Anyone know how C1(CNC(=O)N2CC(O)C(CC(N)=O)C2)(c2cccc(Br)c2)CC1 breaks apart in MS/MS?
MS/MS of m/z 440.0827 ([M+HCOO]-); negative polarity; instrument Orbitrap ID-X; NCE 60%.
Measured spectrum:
41.9981:8 44.9977:100 58.0293:3 78.9183:2 123.0558:4 125.0714:11 143.0820:18
